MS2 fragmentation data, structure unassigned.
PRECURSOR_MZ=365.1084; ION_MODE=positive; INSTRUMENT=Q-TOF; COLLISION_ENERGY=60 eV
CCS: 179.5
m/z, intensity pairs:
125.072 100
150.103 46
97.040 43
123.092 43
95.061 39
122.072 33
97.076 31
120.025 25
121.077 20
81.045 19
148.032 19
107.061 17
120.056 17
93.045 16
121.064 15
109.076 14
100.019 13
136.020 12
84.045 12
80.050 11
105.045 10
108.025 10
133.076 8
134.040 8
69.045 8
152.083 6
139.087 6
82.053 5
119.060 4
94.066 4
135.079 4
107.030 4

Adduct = [M+H]+
Formula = C16H17FN4O3S
Smiles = C(C)n1cc(C2CN(S(=O)(=O)c3ccc(F)cc3C#N)CCO2)cn1
